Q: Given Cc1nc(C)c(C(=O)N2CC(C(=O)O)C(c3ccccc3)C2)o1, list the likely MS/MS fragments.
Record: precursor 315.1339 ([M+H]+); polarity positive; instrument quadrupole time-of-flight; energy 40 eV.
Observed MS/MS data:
(84.045, 77) C4H6NO+
(91.055, 26) C7H7+
(96.045, 41) C5H6NO+
(117.070, 32) C9H9+
(124.040, 81) C6H6NO2+
(129.070, 83) C10H9+
(144.081, 79) C10H10N+
(145.065, 37) C10H9O+
(156.081, 36) C11H10N+
(174.092, 30) C11H12NO+
(182.097, 21)
(315.134, 100) C17H19N2O4+
